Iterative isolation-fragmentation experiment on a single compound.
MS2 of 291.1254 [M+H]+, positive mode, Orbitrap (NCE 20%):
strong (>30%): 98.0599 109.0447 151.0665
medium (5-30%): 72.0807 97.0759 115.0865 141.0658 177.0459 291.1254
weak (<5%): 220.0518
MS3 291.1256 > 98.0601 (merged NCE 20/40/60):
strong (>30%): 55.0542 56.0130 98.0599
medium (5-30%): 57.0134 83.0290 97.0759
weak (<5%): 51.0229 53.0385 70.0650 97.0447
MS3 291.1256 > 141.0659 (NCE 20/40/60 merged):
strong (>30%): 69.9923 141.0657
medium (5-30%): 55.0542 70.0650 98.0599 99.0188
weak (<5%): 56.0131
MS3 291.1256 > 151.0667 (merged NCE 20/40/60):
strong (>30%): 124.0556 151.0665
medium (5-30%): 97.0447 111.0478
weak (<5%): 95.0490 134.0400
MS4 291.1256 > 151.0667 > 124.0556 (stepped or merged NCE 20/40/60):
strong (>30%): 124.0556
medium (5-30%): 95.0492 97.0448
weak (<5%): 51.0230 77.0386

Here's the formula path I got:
C14H16FN4O2+ -(C9H8FN3O)-> C5H8NO+
C14H16FN4O2+ -(C6H8N2O2)-> C8H8FN2+ -(CHN)-> C7H7FN+
{"formula": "C14H15FN4O2", "smiles": "O=C(Nc1nc(Cc2ccc(F)cc2)no1)N1CCCC1", "name": "N-{3-[(4-fluorophenyl)methyl]-1,2,4-oxadiazol-5-yl}pyrrolidine-1-carboxamide"}
